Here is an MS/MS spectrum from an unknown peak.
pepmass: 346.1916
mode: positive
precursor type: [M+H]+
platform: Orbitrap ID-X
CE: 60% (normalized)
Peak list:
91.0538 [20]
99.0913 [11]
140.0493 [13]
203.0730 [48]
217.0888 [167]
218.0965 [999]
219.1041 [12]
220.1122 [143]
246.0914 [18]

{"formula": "C22H23N3O", "smiles": "Cc1cccc(-c2cc(C(=O)N3CCN(C)CC3)c3ccccc3n2)c1"}
